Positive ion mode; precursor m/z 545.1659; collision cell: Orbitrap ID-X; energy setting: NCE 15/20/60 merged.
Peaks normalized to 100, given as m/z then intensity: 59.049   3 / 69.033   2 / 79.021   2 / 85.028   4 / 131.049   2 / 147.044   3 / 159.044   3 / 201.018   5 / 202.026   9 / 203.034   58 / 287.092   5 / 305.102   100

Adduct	[M+H-2H2O]+
Neutral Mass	580.1792
Precursor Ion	C27H29O12+
Fragments	305.102 C16H17O6+, 287.092 C16H15O5+, 203.034 C11H7O4+, 202.026 C11H6O4+, 201.018 C11H5O4+
Formula	C27H32O14
Rdbe	12
Class	Phenylpropanoids and polyketides > Flavonoids > Flavonoid glycosides
Np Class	Shikimates and Phenylpropanoids / Flavonoids / Flavanones
Groups	ketone; phenol; alcohol; glycoside; benzene ring
Smiles	CC1OC(OCC2OC(Oc3cc(O)c4c(c3)OC(c3ccc(O)cc3)CC4=O)C(O)C(O)C2O)C(O)C(O)C1O
Name	Naringenin-7-O-rutinoside
Reported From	Citrus reticulata, Citrus deliciosa and others
